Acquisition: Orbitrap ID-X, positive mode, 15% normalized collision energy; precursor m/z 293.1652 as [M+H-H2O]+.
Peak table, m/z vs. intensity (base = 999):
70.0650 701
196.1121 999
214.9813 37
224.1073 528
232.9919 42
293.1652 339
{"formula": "C19H22N2O2", "fragments": "224.1073 C15H14NO+; 196.1121 C14H14N+; 70.0650 C4H8N+", "diagnostic_ions": "70.0650 = pyrrolinium (proline/pyrrolidine immonium)", "groups": "amide; alcohol; secondary amine; benzene ring; pyrrolidine", "smiles": "O=C(NC(c1ccccc1)C(O)c1ccccc1)C1CCCN1"}
